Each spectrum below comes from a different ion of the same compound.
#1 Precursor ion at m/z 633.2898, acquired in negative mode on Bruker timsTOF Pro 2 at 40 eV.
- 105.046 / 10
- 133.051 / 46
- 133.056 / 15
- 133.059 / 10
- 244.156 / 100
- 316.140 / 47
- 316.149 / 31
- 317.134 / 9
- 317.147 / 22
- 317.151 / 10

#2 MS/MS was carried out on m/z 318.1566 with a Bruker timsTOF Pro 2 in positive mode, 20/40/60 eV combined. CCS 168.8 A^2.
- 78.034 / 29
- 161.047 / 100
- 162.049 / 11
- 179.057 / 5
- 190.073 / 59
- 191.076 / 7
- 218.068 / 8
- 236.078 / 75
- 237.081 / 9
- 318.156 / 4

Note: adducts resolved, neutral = 317.1485 from 633.2898 as [2M-H]-; 317.1493 from 318.1566 as [M+H]+.
{"formula": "C15H19N5O3", "fragments": "from the [M+H]+ precursor, 236.078 C9H10N5O3+; 218.068 C9H8N5O2+; 190.073 C8H8N5O+; 161.047 C7H5N4O+", "smiles": "Cn1nnc2c(C(=O)N(CC(=O)O)C3CCCCC3)ccnc21", "name": "2-(N-cyclohexyl-1-{3-methyl-3H-[1,2,3]triazolo[4,5-b]pyridin-7-yl}formamido)acetic acid"}
